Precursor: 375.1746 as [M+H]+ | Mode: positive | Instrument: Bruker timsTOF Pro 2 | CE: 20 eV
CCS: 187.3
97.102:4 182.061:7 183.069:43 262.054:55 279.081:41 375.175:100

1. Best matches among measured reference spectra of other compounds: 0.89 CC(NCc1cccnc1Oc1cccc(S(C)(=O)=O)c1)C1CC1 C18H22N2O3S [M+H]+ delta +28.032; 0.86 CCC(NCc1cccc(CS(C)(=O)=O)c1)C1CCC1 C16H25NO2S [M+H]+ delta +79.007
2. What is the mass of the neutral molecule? 374.1664
3. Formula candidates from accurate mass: C15H29F3N2OS2 (0.0 ppm), C20H26N2O3S (+2.4 ppm), C13H20F6N6 (+5.2 ppm); 89 CHNOPSFCl formulas within 10 ppm
4. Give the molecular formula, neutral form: C20H26N2O3S
5. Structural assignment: c1cc(Oc2ncccc2CNC(C)C2CCCC2)cc(S(C)(=O)=O)c1
